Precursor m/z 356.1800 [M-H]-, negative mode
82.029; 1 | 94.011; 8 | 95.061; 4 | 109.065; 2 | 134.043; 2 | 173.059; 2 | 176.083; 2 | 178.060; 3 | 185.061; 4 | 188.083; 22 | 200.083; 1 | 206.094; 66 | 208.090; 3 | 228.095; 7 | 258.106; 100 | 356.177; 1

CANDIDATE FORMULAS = C17H25F2N3O3 (+2.5 ppm), C15H27F4N3S (+3.1 ppm), C22H28ClNO (+3.7 ppm), C15H22F3N7 (-4.5 ppm); 46 CHNOPSFCl formulas within 10 ppm
FORMULA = C17H25F2N3O3
RDBE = 6
SMILES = Cc1nn(C)cc1C1OCCC1NC(=O)C(F)(F)C1(O)CCCCC1
INSTRUMENT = Bruker timsTOF Pro 2
COLLISION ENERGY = 40 eV
CCS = 184.9
